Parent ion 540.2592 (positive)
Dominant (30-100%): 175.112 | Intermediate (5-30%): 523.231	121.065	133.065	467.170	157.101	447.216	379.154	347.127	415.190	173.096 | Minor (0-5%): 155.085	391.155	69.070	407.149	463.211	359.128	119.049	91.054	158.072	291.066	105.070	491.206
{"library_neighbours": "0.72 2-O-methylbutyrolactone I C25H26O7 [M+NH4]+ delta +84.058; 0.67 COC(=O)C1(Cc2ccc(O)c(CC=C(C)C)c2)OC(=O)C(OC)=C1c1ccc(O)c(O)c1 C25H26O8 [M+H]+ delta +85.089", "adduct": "[M+NH4]+", "formula": "C30H34O8", "smiles": "COC(=O)C1(Cc2ccc(O)c(CC=C(C)C)c2)OC(=O)C(OC)=C1c1cc(O)c(O)c(CC=C(C)C)c1", "instrument": "Orbitrap ID-X", "collision_energy": "NCE 15/20/60 merged"}
